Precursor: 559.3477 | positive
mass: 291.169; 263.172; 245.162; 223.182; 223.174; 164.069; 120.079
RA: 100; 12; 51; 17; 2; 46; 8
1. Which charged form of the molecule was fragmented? [2M+Na]+
2. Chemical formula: C14H24N2O3
3. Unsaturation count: 4
4. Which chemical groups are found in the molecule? carboxylic acid; amide; tertiary amine; piperidine; pyrrolidine
5. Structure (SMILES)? CC1CCN(C(=O)CN2CCCC2(C)C(=O)O)CC1
6. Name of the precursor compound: 2-methyl-1-[2-(4-methylpiperidin-1-yl)-2-oxoethyl]pyrrolidine-2-carboxylic acid
7. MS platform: Bruker timsTOF Pro 2
8. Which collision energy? 60 eV
9. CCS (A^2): 238.3
